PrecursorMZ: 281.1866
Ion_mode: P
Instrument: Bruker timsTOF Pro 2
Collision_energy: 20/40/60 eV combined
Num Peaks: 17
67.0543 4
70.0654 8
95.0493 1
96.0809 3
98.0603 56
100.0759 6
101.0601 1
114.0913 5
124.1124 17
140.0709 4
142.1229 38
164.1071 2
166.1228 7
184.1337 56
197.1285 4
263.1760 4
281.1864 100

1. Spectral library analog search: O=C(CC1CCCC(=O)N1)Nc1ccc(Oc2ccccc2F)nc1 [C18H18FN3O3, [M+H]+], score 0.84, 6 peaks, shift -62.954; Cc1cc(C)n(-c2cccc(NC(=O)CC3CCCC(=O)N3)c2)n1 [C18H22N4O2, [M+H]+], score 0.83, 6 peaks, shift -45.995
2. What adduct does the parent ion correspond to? [M+H]+
3. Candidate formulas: C15H24N2O3 (+2.3 ppm), C13H29O4P (-3.6 ppm), C13H21FN6 (-6.6 ppm); 13 CHNOPSFCl formulas within 10 ppm
4. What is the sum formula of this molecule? C15H24N2O3
5. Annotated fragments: 184.1337 C10H18NO2+; 166.1228 C10H16NO+; 142.1229 C8H16NO+; 124.1124 C8H14N+; 114.0913 C6H12NO+; 100.0759 C5H10NO+; 98.0603 C5H8NO+; 70.0654 C4H8N+
6. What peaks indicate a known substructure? 100.0759 = methylene-morpholinium
7. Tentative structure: O1C(C)CN(C(=O)CC2CCCC(=O)N2)CC12CCC2
8. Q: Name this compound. 6-(2-{6-methyl-5-oxa-8-azaspiro[3.5]nonan-8-yl}-2-oxoethyl)piperidin-2-one
